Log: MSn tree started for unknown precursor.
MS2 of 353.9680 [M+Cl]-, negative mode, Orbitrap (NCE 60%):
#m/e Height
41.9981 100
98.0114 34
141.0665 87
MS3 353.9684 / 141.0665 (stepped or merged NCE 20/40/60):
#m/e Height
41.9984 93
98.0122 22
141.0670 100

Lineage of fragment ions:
C10H14BrClN3O2S-, minus C4H5BrClNS gives C6H9N2O2-
1. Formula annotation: C10H14BrN3O2S
2. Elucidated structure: CC(C)C(NC(=O)Nc1cscc1Br)C(N)=O
